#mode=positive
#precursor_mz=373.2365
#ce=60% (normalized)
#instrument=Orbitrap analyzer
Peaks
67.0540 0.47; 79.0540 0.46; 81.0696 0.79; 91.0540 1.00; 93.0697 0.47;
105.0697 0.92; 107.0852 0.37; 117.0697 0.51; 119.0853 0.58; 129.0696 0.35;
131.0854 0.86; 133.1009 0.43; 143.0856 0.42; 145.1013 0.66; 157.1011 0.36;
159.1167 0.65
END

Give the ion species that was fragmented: [M+H]+. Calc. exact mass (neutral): 372.2301. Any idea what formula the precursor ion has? C23H33O4+. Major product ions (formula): 159.1167 C12H15+; 145.1013 C11H13+; 131.0854 C10H11+; 119.0853 C9H11+; 117.0697 C9H9+; 105.0697 C8H9+; 91.0540 C7H7+; 81.0696 C6H9+. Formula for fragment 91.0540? C7H7+. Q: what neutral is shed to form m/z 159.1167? C11H18O4. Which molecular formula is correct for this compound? C23H32O4. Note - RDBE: 8. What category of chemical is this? Lipids and lipid-like molecules > Steroids and steroid derivatives > Steroid lactones. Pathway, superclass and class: Terpenoids > Steroids. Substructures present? lactone; alcohol; steroid-type tetracycle. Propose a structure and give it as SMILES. CC12CCC(O)CC1=CCC1C2CCC2(C)C(C3=CC(=O)OC3)CCC12O. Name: Xysmalogenin. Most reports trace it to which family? Apocynaceae.
